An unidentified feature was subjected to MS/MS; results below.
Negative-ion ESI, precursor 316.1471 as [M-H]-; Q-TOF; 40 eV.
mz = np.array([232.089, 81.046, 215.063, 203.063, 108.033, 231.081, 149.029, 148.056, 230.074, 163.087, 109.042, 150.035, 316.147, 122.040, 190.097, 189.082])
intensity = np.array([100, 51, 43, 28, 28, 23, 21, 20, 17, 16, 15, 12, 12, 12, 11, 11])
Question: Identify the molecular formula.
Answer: C17H20FN3O2
Question: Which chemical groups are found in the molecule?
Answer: amide, benzene ring, pyrazole, aryl fluoride
Question: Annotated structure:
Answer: c1(C)cc(C(=O)N(Cc2ccc(F)cc2)C2CCOCC2)[nH]n1
